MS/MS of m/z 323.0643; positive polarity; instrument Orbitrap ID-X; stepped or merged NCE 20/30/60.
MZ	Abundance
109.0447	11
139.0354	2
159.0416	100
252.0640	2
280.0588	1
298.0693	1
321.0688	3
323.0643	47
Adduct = [M+H]+
Neutral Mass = 322.0565
Formula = C15H9F3N2O3
Smiles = O=c1c2ncccc2oc(=O)n1Cc1cccc(C(F)(F)F)c1
